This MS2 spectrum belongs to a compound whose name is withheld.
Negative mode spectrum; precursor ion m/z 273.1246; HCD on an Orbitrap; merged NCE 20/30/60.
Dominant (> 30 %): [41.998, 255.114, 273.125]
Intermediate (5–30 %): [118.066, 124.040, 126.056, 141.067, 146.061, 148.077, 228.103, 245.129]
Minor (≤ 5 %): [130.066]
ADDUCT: [M-H]-
NEUTRAL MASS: 274.1317
PRECURSOR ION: C15H17N2O3-
FRAGMENTS: 255.114 C15H15N2O2-, 141.067 C6H9N2O2-, 126.056 C6H8NO2-, 118.066 C8H8N-, 41.998 CNO-
NEUTRAL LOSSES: H2O (water) to 255.114
DIAGNOSTIC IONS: 41.998 = cyanate
FORMULA: C15H18N2O3
RDBE: 8
GROUPS: amide, lactam, alcohol, benzene ring
SMILES: O=C1CC(C(=O)NC2c3ccccc3CC2O)CCN1
